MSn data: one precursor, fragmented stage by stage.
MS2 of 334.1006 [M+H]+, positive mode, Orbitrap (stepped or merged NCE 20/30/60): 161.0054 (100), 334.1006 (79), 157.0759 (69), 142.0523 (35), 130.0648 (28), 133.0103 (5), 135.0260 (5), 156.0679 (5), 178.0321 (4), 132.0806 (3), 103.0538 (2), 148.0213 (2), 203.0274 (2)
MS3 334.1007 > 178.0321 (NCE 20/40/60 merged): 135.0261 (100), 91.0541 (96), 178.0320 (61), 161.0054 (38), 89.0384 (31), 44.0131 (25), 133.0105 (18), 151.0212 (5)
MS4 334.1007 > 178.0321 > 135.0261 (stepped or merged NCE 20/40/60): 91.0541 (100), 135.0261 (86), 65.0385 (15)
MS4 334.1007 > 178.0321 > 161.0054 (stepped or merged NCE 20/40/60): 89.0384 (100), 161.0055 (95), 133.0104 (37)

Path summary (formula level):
C19H16N3OS+ -(C10H8N2)-> C9H8NOS+ -(CHNO)-> C8H7S+
C19H16N3OS+ -(C10H8N2)-> C9H8NOS+ -(H3N)-> C9H5OS+
{"formula": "C19H15N3OS", "name": "N'-[(2-methyl-1H-indol-3-yl)methylene]-1-benzothiophene-3-carbohydrazide", "smiles": "Cc1[nH]c2ccccc2c1C=NNC(=O)c1csc2ccccc12"}
